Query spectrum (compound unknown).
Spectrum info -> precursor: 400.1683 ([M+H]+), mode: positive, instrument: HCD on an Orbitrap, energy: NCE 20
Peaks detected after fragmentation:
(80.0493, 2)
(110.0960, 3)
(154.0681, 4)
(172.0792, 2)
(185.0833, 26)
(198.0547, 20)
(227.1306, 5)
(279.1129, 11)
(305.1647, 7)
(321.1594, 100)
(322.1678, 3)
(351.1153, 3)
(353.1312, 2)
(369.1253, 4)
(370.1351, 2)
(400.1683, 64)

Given [M+H]+, one obtains M = 400.1683 - 1.0073 = 399.1610 Da.
With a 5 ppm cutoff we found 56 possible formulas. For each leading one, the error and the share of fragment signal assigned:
C15H26N7O2PS +1.0 ppm, 99%
C21H25N3O3S -1.6 ppm, 100%
C22H26NO4P +2.7 ppm, 96%
With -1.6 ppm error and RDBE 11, C21H25N3O3S fits the fragments better than the alternatives.
What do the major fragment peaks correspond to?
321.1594 C20H21N2O2+, loss of CH5NOS
305.1647 C20H21N2O+, loss of CH5NO2S
279.1129 C17H15N2O2+, loss of C4H11NOS
227.1306 C15H17NO+, loss of C6H9N2O2S
198.0547 C12H8NO2+, loss of C9H18N2OS
185.0833 C12H11NO+, loss of C9H15N2O2S
154.0681 C8H12NS+, loss of C13H14N2O3
Fragment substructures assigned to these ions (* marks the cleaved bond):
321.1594 *CCCC1(C*)CCCN1C(=O)c1cccc(Oc2ccccn2)c1
198.0547 *C(=O)c1cccc(Oc2ccccn2)c1
This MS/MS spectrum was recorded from CN=S1(=O)CCCC2(CCCN2C(=O)c2cccc(Oc3ccccn3)c2)C1, which has the formula C21H25N3O3S.
